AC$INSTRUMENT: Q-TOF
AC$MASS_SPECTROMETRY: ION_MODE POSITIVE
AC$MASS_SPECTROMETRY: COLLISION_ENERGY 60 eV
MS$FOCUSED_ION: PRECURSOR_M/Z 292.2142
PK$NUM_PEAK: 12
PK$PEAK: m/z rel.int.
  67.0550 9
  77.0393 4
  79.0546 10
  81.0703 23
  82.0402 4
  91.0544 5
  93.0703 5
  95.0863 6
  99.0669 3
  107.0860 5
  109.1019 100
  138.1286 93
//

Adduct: [M+H]+
Formula: C15H25N5O
Smiles: CCn1nncc1CNC(=O)C1NCCC2CCCCC21
